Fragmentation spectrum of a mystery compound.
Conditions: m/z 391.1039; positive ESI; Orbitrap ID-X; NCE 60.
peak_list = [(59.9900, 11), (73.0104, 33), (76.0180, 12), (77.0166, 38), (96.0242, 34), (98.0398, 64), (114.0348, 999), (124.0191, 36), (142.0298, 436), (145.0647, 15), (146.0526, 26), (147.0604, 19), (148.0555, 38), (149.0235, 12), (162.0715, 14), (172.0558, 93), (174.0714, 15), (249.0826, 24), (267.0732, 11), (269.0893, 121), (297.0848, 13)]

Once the [M+H]+ adduct is accounted for, M = 391.1039 - 1.0073 = 390.0966 Da.
91 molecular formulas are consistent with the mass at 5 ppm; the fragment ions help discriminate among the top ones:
C19H20FN2O2PS -0.2 ppm, 99%
C20H20ClFN2OS -0.7 ppm, 99%
C9H18F3N8O2PS +0.8 ppm, 100%
C18H16F2N4O2S +1.1 ppm, 100%
C15H17F3N4O3S -1.9 ppm, 100%
Fragment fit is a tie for C18H16F2N4O2S and C15H17F3N4O3S. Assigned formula C18H16F2N4O2S (+1.1 ppm, RDBE 12).
Consistent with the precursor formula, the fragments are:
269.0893 C16H11F2N2+, loss of C2H6N2O2S
172.0558 C11H7FN+, loss of C7H10FN3O2S
148.0555 C9H7FN+, loss of C9H10FN3O2S
98.0398 C5H5FN+, loss of C13H12FN3O2S
77.0166 CH5N2S+, loss of C17H12F2N2O2
Candidate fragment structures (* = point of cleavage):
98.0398 *c1ccc(F)cn1
77.0166 *N=C(N)S*
Record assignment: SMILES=NC1=NC2(c3cc(NC(=O)c4ccc(F)cn4)ccc3F)COCC2CS1; formula=C18H16F2N4O2S
Class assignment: Anilides
